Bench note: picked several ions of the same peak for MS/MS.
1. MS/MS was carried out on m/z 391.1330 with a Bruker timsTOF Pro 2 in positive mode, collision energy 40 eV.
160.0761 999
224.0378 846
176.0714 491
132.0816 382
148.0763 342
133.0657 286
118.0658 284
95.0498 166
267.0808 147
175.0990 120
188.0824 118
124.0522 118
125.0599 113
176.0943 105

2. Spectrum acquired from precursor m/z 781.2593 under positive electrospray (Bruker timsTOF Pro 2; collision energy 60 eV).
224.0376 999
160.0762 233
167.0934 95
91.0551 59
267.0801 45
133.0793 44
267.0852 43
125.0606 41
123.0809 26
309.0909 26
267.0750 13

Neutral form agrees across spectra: 390.1257 from 391.1330 as [M+H]+; 390.1260 from 781.2593 as [2M+H]+.
Question: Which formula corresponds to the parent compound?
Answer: C19H22N2O5S
Question: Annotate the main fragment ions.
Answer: from the [2M+H]+ precursor, 267.0801 C12H15N2O3S+, 224.0376 C10H10NO3S+, 160.0762 C10H10NO+, 125.0606 C7H9O2+, 91.0551 C7H7+
Question: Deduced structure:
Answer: Cc1ccc(C2COCCN2S(=O)(=O)c2ccc3c(c2)CCCC(=O)N3)o1
